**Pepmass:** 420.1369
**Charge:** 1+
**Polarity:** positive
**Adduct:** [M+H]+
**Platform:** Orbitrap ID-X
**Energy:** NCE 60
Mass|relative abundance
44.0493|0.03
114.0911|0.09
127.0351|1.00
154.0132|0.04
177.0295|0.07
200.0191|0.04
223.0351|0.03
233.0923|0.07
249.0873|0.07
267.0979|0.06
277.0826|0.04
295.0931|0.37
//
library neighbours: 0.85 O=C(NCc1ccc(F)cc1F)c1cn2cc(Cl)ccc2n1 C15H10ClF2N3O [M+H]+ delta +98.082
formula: C20H19F2N3O5
precursor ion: C20H20F2N3O5+
fragments: 249.0873 C12H13N2O4+, 233.0923 C12H13N2O3+, 223.0351 C9H7N2O5+, 177.0295 C8H5N2O3+, 114.0911 C6H12NO+
class: Pyridines and derivatives / Pyridinecarboxylic acids and derivatives
groups: amide, lactam, benzene ring, pyridine, aryl fluoride
smiles: CC1CCOC2Cn3cc(C(=O)NCc4ccc(F)cc4F)c(=O)c(O)c3C(=O)N12
name: Dolutegravir
